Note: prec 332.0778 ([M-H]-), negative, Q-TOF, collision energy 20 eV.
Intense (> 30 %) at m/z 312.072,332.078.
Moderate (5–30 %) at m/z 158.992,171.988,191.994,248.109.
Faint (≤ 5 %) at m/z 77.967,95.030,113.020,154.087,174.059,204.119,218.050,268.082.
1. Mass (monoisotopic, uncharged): 333.0846
2. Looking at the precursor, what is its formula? C14H16F2NO4S-
3. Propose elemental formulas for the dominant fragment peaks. 312.072 C14H15FNO4S-; 218.050 C8H12NO4S-; 191.994 C6H4F2NO2S-; 171.988 C6H3FNO2S-; 158.992 C6H4FO2S-
4. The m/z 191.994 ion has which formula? C6H4F2NO2S-
5. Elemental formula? C14H17F2NO4S
6. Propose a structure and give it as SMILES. c1(F)cccc(F)c1S(=O)(=O)NCC1CCC(C(=O)O)CC1
